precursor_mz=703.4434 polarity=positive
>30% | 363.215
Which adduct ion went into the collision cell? [2M+Na]+
What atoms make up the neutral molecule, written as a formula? C20H28N4O
State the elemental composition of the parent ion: C40H56N8NaO2+
MS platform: Bruker timsTOF Pro 2
Collision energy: 40 eV
CCS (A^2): 259.7
